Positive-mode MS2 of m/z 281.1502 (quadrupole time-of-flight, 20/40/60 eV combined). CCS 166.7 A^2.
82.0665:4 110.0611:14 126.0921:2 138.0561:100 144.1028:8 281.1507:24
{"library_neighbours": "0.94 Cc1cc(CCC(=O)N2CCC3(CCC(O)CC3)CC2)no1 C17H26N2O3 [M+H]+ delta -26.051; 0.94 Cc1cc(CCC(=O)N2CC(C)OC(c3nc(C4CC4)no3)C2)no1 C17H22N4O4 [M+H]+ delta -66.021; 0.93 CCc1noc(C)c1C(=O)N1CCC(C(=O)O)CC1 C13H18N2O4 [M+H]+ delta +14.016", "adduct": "[M+H]+", "formula": "C14H20N2O4", "groups": "carboxylic acid; amide; piperidine", "smiles": "Cc1cc(CCC(=O)N2CCC(CC(=O)O)CC2)no1"}
